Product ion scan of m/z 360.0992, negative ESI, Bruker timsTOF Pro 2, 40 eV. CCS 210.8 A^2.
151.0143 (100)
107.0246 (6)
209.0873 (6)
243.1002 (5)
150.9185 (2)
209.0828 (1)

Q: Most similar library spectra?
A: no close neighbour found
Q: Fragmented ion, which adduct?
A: [M-H]-
Q: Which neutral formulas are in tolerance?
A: C20H15N3O4 (+0.6 ppm), C13H23F3NO3PS (-6.5 ppm), C15H21F2N3OS2 (-8.1 ppm); 99 CHNOPSFCl formulas within 10 ppm
Q: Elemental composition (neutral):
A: C20H15N3O4
Q: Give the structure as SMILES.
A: O=C(Nc1ccccc1)c1ccc(Cn2nc(-c3ccco3)oc2=O)cc1
